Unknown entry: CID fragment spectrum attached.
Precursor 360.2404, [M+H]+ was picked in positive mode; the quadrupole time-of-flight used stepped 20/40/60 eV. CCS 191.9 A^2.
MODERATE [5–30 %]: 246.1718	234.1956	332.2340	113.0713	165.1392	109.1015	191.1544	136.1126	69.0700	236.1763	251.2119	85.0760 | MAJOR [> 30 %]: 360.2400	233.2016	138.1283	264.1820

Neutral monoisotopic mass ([M+H]+): 360.2404 - 1.0073 = 359.2331 Da
Within 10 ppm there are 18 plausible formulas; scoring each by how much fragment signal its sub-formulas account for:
C16H30FN5O3 -0.4 ppm, 67%
C17H34N3O3P -1.8 ppm, 67%
C19H29N5O2 +2.8 ppm, 93%
C14H27F2N9 -7.3 ppm, 71%
C17H28F3N5 +9.6 ppm, 74%
Taking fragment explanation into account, C19H29N5O2 ranks highest (+2.8 ppm; RDBE 8).
Reading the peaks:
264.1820 C13H22N5O+, loss of C6H8O
246.1718 C13H20N5+, loss of C6H10O2
233.2016 C15H25N2+, loss of C4H5N3O2
165.1392 C10H17N2+, loss of C9H13N3O2
138.1283 C9H16N+, loss of C10H14N4O2
Suggested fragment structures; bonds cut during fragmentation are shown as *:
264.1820 *N1CCC2(CCC2)C(CNC(=O)c2cn(C)nn2)C1
138.1283 *CC1CN(*)CCC12CCC2
Answer: 1-methyl-N-{[7-(3-methylcyclobutanecarbonyl)-7-azaspiro[3.5]nonan-5-yl]methyl}-1H-1,2,3-triazole-4-carboxamide; C19H29N5O2; CC1CC(C(=O)N2CCC3(CCC3)C(CNC(=O)c3cn(C)nn3)C2)C1
